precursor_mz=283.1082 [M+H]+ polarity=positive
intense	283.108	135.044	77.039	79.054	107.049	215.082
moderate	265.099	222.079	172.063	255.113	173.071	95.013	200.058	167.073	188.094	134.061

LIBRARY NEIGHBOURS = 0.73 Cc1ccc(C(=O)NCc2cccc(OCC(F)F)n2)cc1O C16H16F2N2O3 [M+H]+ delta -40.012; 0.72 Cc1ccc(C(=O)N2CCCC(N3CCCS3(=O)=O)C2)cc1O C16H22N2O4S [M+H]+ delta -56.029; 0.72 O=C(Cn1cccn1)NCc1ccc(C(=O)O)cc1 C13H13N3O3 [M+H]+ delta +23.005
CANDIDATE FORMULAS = C16H14N2O3 (+1.7 ppm), C14H19O4P (-4.2 ppm), C15H19ClO3 (-4.8 ppm); 32 CHNOPSFCl formulas within 10 ppm
FORMULA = C16H14N2O3
PRECURSOR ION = C16H15N2O3+
SMILES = COc1ccc(-c2noc(C3CC3c3ccco3)n2)cc1
NAME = 5-[2-(furan-2-yl)cyclopropyl]-3-(4-methoxyphenyl)-1,2,4-oxadiazole
INSTRUMENT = Bruker timsTOF Pro 2
COLLISION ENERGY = 20/40/60 eV combined
CCS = 163.1
